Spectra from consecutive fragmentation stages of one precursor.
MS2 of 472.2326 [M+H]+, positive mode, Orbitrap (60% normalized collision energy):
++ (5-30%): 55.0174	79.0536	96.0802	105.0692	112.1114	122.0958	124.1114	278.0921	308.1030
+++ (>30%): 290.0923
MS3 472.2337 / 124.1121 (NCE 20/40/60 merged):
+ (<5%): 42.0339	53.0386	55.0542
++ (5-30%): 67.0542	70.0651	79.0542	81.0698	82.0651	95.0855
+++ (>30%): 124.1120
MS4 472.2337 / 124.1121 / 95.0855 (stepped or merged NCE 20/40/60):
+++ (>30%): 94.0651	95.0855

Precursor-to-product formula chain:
C27H30N5O3+, minus C19H16N4O3 gives C8H14N+, minus CH3N gives C7H11+
FORMULA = C27H29N5O3
SMILES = C=CC(=O)N1CCC(C2CCNc3c(C(N)=O)c(-c4ccc(Oc5ccccc5)cc4)nn32)CC1
NAME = Zanubrutinib
